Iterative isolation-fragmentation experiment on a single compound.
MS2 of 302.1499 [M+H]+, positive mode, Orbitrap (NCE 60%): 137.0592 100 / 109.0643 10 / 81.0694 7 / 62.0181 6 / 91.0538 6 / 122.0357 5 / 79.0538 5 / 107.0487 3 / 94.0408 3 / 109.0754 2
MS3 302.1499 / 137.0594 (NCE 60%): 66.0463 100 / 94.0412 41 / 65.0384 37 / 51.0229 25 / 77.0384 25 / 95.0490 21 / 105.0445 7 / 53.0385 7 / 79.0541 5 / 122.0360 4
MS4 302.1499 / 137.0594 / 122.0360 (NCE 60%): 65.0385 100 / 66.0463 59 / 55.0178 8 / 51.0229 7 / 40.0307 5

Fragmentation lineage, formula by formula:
C16H20N3O3+, minus C8H11N3O gives C8H9O2+, minus CH3 gives C7H6O2+
FORMULA: C16H19N3O3
SMILES: N(Cc1cccnc1)Cc1cccc(OC)c1OCC(N)=O
NAME: 2-(2-methoxy-6-{[(pyridin-3-ylmethyl)amino]methyl}phenoxy)acetamide
